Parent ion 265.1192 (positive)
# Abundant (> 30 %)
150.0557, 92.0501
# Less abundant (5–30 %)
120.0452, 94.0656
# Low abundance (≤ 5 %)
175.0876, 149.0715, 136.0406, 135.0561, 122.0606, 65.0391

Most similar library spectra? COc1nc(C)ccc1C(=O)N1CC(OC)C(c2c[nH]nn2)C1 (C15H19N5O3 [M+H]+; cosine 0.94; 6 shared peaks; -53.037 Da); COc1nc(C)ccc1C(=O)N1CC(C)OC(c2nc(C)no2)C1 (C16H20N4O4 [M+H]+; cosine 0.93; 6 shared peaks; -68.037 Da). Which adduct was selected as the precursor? [M+H]+. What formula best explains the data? C13H16N2O4. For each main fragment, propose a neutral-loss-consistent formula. 150.0557 C8H8NO2+, 120.0452 C7H6NO+, 92.0501 C6H6N+. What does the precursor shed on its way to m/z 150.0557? C5H9NO2. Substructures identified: carboxylic acid, amide, methoxy, pyridine. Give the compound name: (1s,3s)-3-(2-methoxy-6-methylpyridine-3-amido)cyclobutane-1-carboxylic acid. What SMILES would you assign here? OC(=O)C1CC(NC(=O)c2ccc(C)nc2OC)C1. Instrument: Bruker timsTOF Pro 2. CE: 40 eV.
